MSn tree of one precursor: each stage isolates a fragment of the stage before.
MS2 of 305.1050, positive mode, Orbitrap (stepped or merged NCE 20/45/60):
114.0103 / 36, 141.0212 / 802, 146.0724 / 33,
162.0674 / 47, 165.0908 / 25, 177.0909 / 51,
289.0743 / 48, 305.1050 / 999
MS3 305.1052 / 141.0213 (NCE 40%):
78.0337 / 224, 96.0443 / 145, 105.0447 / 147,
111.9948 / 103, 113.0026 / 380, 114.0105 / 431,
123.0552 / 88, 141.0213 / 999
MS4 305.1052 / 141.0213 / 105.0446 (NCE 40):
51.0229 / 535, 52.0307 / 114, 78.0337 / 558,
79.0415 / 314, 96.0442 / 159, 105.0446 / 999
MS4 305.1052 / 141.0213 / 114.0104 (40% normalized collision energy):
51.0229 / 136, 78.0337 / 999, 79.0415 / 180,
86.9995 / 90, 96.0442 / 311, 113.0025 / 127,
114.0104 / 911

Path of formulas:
C16H18ClN2O2+, minus C10H12O2 gives C6H6ClN2+, minus ClH gives C6H5N2+
C16H18ClN2O2+, minus C10H12O2 gives C6H6ClN2+, minus CHN gives C5H5ClN+
1. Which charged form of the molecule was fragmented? [M+H]+
2. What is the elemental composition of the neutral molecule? C16H17ClN2O2
3. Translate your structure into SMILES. COc1cc2c(cc1OC)CN(c1ccncc1Cl)CC2
4. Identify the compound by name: 2-(3-chloropyridin-4-yl)-6,7-dimethoxy-1,2,3,4-tetrahydroisoquinoline
